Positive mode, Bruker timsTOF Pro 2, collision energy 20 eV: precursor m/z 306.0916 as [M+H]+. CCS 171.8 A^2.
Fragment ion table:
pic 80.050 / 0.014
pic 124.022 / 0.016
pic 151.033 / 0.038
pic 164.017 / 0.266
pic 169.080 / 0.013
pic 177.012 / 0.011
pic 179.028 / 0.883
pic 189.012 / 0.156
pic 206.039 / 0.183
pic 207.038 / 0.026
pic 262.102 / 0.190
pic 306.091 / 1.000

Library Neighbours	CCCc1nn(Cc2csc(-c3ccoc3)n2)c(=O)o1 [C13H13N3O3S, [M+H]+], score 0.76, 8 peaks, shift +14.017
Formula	C14H15N3O3S
Smiles	c1(Cn2nc(C(C)(C)C)oc2=O)csc(-c2ccoc2)n1
